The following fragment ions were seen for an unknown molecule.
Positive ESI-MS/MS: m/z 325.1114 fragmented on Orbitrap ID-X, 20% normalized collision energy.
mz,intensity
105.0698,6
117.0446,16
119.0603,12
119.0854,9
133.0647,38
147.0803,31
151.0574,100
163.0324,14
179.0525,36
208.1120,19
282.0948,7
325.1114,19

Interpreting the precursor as [M+H]+ gives M = 325.1114 - 1.0073, i.e. 324.1041 Da.
Got 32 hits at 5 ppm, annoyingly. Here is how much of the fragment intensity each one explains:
C17H16N4OS -1.1 ppm, 100%
C12H16F4N4S +2.9 ppm, 61%
C16H20O5S +3.0 ppm, 83%
C10H13FN10S +3.7 ppm, 61%
C14H17FN4O2S -4.6 ppm, 100%
Rather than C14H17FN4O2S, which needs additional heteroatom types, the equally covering C17H16N4OS is selected (-1.1 ppm, RDBE 12).
Assign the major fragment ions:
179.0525 C10H11OS+, loss of C7H6N4
151.0574 C9H11S+, loss of C8H6N4O
147.0803 C10H11O+, loss of C7H6N4S
133.0647 C9H9O+, loss of C8H8N4S
119.0854 C9H11+, loss of C8H6N4OS
Q: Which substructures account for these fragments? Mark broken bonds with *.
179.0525 *SCC(=O)c1cc(C)ccc1C
147.0803 *CC(=O)c1cc(C)ccc1C
133.0647 *C(=O)c1cc(C)ccc1C
We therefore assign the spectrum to c1cc(C)c(C(=O)CSc2nnnn2-c2ccccc2)cc1C, a compound of formula C17H16N4OS.
